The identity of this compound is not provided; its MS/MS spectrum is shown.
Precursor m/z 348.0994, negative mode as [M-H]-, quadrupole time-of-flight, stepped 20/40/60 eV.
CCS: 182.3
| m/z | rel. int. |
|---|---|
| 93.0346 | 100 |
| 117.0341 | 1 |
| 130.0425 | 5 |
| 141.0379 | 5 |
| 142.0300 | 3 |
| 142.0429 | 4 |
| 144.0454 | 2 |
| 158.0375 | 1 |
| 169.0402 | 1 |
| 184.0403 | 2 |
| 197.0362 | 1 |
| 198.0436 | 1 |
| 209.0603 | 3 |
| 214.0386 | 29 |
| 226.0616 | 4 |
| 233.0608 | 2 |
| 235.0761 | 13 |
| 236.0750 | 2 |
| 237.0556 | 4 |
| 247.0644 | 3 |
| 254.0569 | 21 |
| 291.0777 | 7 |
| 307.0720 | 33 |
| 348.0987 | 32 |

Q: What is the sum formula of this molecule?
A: C19H15N3O4
Q: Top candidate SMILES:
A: Cc1nonc1NC(=O)c1oc2ccccc2c1COc1ccccc1
Q: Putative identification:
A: N-(4-methyl-1,2,5-oxadiazol-3-yl)-3-(phenoxymethyl)-1-benzofuran-2-carboxamide
